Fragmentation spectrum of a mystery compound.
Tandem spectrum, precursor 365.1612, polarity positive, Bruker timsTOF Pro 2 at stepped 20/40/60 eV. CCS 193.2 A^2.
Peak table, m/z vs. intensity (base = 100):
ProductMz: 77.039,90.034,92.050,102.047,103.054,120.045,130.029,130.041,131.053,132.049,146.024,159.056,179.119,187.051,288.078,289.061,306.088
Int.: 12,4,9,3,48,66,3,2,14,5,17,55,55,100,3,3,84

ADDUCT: [M+H]+
NEUTRAL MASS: 364.1535
PRECURSOR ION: C20H21N4O3+
FRAGMENTS: 306.088 C17H12N3O3+; 187.051 C10H7N2O2+; 120.045 C7H6NO+
DIAGNOSTIC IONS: 77.039 = phenyl
FORMULA: C20H20N4O3
RDBE: 13
GROUPS: amide, benzene ring
SMILES: CCCNC(=O)c1ccccc1NC(=O)Cc1n[nH]c(=O)c2ccccc12
